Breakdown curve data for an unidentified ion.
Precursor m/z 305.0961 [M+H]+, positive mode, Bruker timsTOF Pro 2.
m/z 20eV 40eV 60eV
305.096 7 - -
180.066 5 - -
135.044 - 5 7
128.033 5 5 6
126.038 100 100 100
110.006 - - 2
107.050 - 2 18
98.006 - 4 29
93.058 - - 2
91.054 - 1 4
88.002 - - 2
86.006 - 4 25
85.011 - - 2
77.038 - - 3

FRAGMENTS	126.038 C6H8NS+; 107.050 C7H7O+; 86.006 C3H4NS+
FORMULA	C15H16N2O3S
SMILES	CC(C)(NC(=O)Cc1ccc(C(=O)O)cc1)c1nccs1
